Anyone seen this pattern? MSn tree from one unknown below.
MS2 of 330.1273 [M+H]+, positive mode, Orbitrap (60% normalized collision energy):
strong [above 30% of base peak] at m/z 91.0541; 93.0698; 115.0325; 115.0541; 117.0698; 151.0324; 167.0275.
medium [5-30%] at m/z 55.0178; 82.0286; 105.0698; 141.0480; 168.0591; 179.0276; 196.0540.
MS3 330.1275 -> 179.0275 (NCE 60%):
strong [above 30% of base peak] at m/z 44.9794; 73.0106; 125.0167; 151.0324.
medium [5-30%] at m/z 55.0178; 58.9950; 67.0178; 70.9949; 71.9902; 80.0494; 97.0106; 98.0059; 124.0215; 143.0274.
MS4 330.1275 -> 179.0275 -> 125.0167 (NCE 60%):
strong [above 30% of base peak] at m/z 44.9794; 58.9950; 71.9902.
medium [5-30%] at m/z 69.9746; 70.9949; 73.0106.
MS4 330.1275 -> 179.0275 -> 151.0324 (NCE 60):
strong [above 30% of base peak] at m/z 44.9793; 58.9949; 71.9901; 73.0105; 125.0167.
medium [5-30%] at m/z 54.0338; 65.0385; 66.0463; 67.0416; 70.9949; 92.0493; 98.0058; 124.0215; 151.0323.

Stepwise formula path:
C17H20N3O2S+ -(C9H13NO)-> C8H7N2OS+ -(C3H2O)-> C5H5N2S+
C17H20N3O2S+ -(C9H13NO)-> C8H7N2OS+ -(CO)-> C7H7N2S+
{"formula": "C17H19N3O2S", "smiles": "Cc1cn2c(=O)cc(CNC(CO)c3ccccc3C)nc2s1"}
